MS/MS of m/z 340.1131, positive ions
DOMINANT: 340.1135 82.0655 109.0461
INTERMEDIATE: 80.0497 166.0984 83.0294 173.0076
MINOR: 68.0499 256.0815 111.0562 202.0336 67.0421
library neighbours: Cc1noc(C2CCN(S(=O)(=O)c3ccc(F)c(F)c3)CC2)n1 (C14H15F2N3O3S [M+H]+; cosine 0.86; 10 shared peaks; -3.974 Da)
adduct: [M+H]+
neutral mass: 339.1053
formula: C15H18FN3O3S
diagnostic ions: 109.0461 = fluorobenzyl
rdbe: 8
smiles: Cc1cc(F)cc(S(=O)(=O)N2CCC(c3nc(C)no3)CC2)c1
name: 1-(3-fluoro-5-methylbenzenesulfonyl)-4-(3-methyl-1,2,4-oxadiazol-5-yl)piperidine
instrument: Bruker timsTOF Pro 2
collision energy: stepped 20/40/60 eV
ccs: 173.1
